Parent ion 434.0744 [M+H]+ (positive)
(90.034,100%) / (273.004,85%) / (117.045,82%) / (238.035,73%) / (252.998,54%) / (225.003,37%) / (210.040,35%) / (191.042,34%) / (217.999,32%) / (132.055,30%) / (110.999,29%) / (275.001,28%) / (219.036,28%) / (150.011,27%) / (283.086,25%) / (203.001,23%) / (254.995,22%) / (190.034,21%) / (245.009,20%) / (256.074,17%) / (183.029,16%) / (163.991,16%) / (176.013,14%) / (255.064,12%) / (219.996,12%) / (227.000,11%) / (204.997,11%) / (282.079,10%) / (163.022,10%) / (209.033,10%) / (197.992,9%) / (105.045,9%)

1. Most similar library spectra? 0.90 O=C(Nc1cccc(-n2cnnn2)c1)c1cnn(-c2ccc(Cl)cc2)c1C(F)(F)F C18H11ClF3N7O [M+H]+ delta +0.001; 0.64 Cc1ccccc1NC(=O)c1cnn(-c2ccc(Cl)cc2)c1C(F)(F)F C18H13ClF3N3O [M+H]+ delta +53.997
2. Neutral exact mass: 433.0666
3. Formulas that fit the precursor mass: C13H17ClN7O6P (+1.1 ppm), C18H11ClF3N7O (+1.3 ppm), C20H20ClN3O2S2 (-3.3 ppm), C13H20Cl2F2N5O3P (+5.2 ppm); 288 CHNOPSFCl formulas within 10 ppm
4. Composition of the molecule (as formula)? C18H11ClF3N7O
5. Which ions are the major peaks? 273.004 C11H5ClF3N2O+, 252.998 C11H4ClF2N2O+, 90.034 C6H4N+
6. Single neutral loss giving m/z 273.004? C7H7N5
7. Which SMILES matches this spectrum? O=C(Nc1ccc(-n2cnnn2)cc1)c1cnn(-c2ccc(Cl)cc2)c1C(F)(F)F
8. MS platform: Bruker timsTOF Pro 2
9. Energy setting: 60 eV
10. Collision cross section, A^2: 211.9
